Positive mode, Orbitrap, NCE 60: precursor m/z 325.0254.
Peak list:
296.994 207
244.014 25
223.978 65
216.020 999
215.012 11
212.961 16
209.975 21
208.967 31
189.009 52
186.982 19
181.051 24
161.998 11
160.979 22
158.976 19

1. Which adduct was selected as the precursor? [M+H]+
2. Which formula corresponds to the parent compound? C13H10Cl2N4O2
3. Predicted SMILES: CCOC(=O)c1nn(-c2ccc(Cl)cc2Cl)c(N)c1C#N
